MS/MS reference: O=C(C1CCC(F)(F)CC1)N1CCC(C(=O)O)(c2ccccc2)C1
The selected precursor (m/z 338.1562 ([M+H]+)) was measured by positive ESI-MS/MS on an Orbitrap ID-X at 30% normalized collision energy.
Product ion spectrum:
mz <- c(79.054, 99.060, 100.112, 146.096, 192.102, 272.145, 318.150)
intensity <- c(3, 46, 3, 79, 81, 28, 100)
